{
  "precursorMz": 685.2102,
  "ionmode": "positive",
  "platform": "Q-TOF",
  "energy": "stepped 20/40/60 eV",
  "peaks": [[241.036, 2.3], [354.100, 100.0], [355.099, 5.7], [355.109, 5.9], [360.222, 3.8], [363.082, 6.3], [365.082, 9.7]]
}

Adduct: [2M+Na]+
Neutral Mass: 331.1103
Formula: C15H17N5O2S
